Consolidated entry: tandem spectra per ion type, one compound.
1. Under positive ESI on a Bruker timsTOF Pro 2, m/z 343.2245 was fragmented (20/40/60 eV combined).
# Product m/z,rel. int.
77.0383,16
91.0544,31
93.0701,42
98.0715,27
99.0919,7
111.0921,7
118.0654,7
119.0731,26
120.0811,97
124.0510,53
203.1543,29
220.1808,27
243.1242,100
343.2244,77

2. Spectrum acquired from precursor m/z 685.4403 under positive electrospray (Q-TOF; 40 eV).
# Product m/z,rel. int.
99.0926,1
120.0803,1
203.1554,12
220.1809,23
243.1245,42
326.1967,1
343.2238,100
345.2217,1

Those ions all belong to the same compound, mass 342.2172 from 343.2245 as [M+H]+, 342.2165 from 685.4403 as [2M+H]+.
Q: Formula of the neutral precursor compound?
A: C18H26N6O
Q: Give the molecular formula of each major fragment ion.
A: from the [M+H]+ precursor, 243.1242 C13H15N4O+, 124.0510 C5H6N3O+, 120.0811 C8H10N+, 93.0701 C7H9+, 91.0544 C7H7+
Q: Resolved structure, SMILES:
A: CN1CCN(Cc2ccc(CNC(=O)Nc3ccn(C)n3)cc2)CC1
Q: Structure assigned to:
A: 3-(1-methyl-1H-pyrazol-3-yl)-1-({4-[(4-methylpiperazin-1-yl)methyl]phenyl}methyl)urea
